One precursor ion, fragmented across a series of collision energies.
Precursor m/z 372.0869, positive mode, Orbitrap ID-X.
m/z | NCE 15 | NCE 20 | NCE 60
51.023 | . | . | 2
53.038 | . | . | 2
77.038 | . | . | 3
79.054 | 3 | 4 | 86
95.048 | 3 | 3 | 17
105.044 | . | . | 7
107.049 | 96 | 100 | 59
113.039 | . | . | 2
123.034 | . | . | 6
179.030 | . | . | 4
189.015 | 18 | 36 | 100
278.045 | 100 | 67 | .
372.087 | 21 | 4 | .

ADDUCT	[M+H]+
FRAGMENTS	278.045 C11H11F3NO2S+, 107.049 C7H7O+, 79.054 C6H7+
FORMULA	C17H16F3NO3S
SMILES	O=C(c1cccc(OC(F)(F)F)c1)N1CCSC(c2ccco2)CC1
